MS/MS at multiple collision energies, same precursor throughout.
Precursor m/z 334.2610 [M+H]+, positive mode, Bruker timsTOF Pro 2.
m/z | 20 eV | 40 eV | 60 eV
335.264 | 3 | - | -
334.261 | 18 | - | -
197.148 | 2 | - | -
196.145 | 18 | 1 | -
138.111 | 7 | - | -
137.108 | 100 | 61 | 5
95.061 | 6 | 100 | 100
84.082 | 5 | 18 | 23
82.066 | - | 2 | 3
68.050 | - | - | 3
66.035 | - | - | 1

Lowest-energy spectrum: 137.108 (C8H13N2+) on top. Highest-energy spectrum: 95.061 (C5H7N2+) on top.
{"formula": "C18H31N5O", "smiles": "n1(C(C)C)cc(CN2CCN(C(=O)C3CCCN3C)CC2)c(C)n1"}
